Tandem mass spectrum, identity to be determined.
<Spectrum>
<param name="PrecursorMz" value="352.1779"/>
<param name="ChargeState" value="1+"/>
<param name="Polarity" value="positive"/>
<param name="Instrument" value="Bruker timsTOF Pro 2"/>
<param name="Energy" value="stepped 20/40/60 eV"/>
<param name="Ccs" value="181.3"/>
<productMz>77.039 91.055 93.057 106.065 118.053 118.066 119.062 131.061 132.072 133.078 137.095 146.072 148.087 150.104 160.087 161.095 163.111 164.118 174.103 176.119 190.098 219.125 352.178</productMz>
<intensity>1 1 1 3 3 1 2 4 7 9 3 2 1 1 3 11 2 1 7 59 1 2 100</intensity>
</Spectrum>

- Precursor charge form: [M+H]+
- What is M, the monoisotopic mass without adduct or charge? 351.1695
- Neutral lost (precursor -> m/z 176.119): C9H8N2O2
- What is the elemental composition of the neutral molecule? C19H21N5O2
- Putative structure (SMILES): CN(C)c1ccc(C2CCCN2C(=O)COc2ccccc2C#N)nn1
